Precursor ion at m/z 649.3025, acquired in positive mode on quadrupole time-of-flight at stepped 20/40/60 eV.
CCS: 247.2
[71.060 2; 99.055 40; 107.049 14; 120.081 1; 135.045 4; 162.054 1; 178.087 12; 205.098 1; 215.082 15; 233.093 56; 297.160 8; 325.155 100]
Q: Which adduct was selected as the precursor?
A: [2M+H]+
Q: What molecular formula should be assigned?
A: C19H20N2O3
Q: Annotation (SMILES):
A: Cc1ccccc1C1C(=O)NCCN1C(=O)Cc1cccc(O)c1
Q: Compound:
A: 4-[2-(3-hydroxyphenyl)acetyl]-3-(2-methylphenyl)piperazin-2-one
